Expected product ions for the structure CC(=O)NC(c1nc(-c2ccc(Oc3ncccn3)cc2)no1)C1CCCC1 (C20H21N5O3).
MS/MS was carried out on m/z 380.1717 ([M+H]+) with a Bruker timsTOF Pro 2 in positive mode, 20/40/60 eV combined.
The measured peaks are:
strong (>30%): 98.0969 [C6H12N+] 140.1076 [C8H14NO+] 213.0778 [C11H9N4O+]
medium (5-30%): 81.0708 [C6H9+] 168.1027 170.0720 [C10H8N3+]
weak (<5%): 79.0553 [C6H7+] 338.1622 [C18H20N5O2+] 380.1719 [C20H22N5O3+]
Ion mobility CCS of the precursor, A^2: 198.2
